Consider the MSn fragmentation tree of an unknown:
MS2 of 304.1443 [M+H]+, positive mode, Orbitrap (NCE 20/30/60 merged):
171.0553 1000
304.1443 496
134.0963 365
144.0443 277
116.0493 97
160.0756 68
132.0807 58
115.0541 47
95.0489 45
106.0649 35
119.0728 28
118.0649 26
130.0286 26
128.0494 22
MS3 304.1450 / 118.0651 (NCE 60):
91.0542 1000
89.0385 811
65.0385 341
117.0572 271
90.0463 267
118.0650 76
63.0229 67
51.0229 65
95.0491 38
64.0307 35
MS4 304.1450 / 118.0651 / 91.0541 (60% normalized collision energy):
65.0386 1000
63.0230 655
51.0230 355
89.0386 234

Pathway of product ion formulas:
C19H18N3O+, minus C11H10N2O gives C8H8N+, minus CHN gives C7H7+
What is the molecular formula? C19H17N3O. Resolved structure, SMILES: CC1CN(C(=O)c2cn[nH]c2-c2ccccc2)c2ccccc21.
